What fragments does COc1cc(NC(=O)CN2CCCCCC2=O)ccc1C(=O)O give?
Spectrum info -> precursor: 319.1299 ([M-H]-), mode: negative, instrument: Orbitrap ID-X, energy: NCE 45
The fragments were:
<mz_array>41.9981 92.0500 107.0372 122.0607 126.0919 134.0242 151.0270 152.0711 166.0504 178.0140 179.0820 275.1396 319.1295</mz_array>
<intensity_array>0.03 0.02 0.23 1.00 0.02 0.52 0.04 0.04 0.36 0.64 0.13 0.10 0.05</intensity_array>
